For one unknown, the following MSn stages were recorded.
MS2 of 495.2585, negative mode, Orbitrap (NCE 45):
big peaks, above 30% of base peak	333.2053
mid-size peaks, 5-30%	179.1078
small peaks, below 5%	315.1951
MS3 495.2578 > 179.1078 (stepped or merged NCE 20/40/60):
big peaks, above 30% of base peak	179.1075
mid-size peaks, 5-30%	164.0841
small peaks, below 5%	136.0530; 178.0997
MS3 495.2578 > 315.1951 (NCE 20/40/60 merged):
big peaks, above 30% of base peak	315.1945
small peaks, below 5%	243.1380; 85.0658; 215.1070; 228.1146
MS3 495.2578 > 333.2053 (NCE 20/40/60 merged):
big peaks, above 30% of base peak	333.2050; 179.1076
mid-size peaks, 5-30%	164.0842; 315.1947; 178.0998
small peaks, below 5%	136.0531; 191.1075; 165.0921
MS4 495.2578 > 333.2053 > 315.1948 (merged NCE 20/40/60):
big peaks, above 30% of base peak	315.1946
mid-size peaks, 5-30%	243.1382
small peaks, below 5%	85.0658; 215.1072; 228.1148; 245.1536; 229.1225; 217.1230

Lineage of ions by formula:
C26H39O9- -(C15H24O7)-> C11H15O2-
C26H39O9- -(C6H12O6)-> C20H27O3-
C26H39O9- -(C6H10O5)-> C20H29O4- -(H2O)-> C20H27O3-
1. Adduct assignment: [M-H]-
2. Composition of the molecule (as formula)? C26H40O9
3. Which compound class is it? Lipids and lipid-like molecules > Prenol lipids > Terpene glycosides
4. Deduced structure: CC(C)c1cc2c(c(O)c1OC1OC(CO)C(O)C(O)C1O)CC1(O)CCC(O)C(C)(C)C1CC2
